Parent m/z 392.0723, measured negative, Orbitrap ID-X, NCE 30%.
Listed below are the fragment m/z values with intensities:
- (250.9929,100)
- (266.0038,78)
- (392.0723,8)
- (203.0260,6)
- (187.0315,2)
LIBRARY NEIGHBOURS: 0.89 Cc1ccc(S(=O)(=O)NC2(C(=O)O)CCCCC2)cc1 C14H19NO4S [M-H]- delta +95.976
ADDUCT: [M-H]-
CANDIDATE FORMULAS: C13H12F5N7S (+0.2 ppm), C17H16FN3O5S (+0.3 ppm), C19H20ClNO4S (-1.5 ppm), C13H19ClF3NO7 (-1.6 ppm), C9H16Cl2F3N9O (-2.8 ppm); 88 CHNOPSFCl formulas within 5 ppm
FORMULA: C19H20ClNO4S
SMILES: O=C(O)C1(NS(=O)(=O)c2ccc(-c3ccc(Cl)cc3)cc2)CCCCC1
